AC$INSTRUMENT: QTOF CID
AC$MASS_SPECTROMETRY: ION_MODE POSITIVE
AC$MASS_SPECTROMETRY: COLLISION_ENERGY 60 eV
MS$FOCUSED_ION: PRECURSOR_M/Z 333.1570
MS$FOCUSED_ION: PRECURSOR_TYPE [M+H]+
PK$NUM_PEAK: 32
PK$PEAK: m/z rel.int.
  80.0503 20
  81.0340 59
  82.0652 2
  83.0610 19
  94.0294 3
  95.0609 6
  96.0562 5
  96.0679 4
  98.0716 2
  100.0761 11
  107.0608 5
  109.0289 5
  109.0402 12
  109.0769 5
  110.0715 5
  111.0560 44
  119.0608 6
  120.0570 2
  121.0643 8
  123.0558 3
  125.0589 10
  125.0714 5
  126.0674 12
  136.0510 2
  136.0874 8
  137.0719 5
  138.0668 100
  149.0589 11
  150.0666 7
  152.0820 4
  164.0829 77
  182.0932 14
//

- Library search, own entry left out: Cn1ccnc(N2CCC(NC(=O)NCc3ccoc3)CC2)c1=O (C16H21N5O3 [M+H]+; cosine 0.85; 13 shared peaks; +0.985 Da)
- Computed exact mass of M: 332.1485
- Best-fit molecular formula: C16H20N4O4
- Give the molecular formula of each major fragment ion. 182.0932 C8H12N3O2+, 164.0829 C8H10N3O+, 138.0668 C6H8N3O+, 111.0560 C5H7N2O+, 109.0402 C5H5N2O+, 83.0610 C4H7N2+, 81.0340 C5H5O+, 80.0503 C5H6N+
- Is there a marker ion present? 100.0761 = methylene-morpholinium
- Write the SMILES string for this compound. Cn1ccnc(NCC2CN(C(=O)Cc3ccoc3)CCO2)c1=O
- Name: 3-[({4-[2-(furan-3-yl)acetyl]morpholin-2-yl}methyl)amino]-1-methyl-1,2-dihydropyrazin-2-one
